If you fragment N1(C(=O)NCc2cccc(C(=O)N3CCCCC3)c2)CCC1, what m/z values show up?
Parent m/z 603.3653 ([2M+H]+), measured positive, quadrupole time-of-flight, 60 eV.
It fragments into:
'217.0963','100' (C12H13N2O2+)|'245.1290','16' (C14H17N2O2+)|'302.1863','12' (C17H24N3O2+)|'160.0395','11' (C9H6NO2+)|'119.0507','5' (C8H7O+)|'120.0796','3' (C8H10N+)
CCS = 237.2
